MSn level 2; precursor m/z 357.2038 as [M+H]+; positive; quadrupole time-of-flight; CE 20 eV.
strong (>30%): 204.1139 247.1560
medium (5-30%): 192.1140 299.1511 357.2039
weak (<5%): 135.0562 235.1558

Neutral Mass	356.1961
Precursor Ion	C18H25N6O2+
Fragments	247.1560 C13H19N4O+, 204.1139 C11H14N3O+, 192.1140 C10H14N3O+
Formula	C18H24N6O2
Rdbe	10
Groups	amide; tertiary amine; pyrimidine
Smiles	c1(CN2CCCN(C(=O)c3cnc(C)nc3C)CC2)noc(C2CC2)n1
